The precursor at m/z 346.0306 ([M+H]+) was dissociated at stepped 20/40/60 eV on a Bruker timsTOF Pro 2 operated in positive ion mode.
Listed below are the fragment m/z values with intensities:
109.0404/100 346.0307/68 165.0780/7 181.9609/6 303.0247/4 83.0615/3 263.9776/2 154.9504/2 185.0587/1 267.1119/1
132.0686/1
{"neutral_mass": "345.0225", "precursor_ion": "C14H13BrN5O+", "formula": "C14H12BrN5O", "rdbe": "11", "name": "N-[1-(2-bromophenyl)-1H-pyrazol-4-yl]-1-methyl-1H-pyrazole-5-carboxamide", "smiles": "Cn1nccc1C(=O)Nc1cnn(-c2ccccc2Br)c1"}
